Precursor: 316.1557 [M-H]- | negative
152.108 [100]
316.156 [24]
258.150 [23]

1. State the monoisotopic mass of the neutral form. 317.1627
2. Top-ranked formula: C18H23NO4
3. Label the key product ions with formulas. 258.150 C16H20NO2-; 152.108 C9H14NO-
4. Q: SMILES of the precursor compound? CN(Cc1ccc(OCC(=O)O)cc1)C(=O)C1CCC=CCC1
5. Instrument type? Bruker timsTOF Pro 2
6. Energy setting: 20/40/60 eV combined
7. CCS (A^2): 187.9
